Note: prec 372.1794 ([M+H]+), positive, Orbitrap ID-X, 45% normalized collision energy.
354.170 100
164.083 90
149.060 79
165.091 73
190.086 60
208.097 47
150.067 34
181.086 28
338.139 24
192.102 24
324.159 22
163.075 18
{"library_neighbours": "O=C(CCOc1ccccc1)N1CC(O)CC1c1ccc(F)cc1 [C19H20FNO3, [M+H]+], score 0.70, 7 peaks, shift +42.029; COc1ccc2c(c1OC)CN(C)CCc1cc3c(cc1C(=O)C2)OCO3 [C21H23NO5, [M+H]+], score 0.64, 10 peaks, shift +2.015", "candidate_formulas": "C14H30FN3O3S2 (+2.3 ppm), C21H25NO5 (-3.1 ppm), C16H29Cl2F2N3 (+3.9 ppm), C12H27F2N7S2 (-4.4 ppm), C9H22F5N7O3 (+4.6 ppm); 31 CHNOPSFCl formulas within 5 ppm", "formula": "C21H25NO5", "precursor_ion": "C21H26NO5+", "groups": "methoxy, benzene ring", "smiles": "COc1cc2c(cc1OC)C1Cc3ccc(OC)c(OC)c3C[N+]1([O-])CC2", "name": "Corynoxidine", "reported_from": "Stephania rotunda, Stephania glabra, Berberis nummularia and 3 more"}
